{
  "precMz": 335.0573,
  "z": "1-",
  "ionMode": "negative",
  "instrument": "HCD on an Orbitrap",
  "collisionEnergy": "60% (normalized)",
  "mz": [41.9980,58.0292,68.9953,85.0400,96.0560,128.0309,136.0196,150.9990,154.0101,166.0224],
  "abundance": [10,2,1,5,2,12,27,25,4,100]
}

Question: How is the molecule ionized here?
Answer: [M-H]-
Question: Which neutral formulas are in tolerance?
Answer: C12H9F5N4O2 (0.0 ppm), C14H13ClF4N2O (-2.0 ppm), C16H17Cl2F3 (-4.1 ppm), C11H22ClFO4S2 (+4.1 ppm), C10H14F5N2O3P (-4.9 ppm); 58 CHNOPSFCl formulas within 5 ppm
Question: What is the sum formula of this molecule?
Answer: C12H9F5N4O2
Question: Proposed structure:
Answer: Cn1c(C(F)(F)F)nn(CC(=O)Nc2cc(F)ccc2F)c1=O
